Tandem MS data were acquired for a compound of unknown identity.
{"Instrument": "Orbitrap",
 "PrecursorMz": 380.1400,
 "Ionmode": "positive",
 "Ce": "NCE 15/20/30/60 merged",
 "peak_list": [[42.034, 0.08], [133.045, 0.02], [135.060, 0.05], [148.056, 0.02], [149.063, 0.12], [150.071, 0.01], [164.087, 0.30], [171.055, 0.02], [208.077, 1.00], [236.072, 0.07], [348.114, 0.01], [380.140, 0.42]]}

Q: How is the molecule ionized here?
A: [M+H]+
Q: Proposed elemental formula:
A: C21H18FN3O3
Q: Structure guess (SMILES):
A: COC(=O)N1CCc2ccc(F)cc2C1C(=O)Nc1cccc2cccnc12
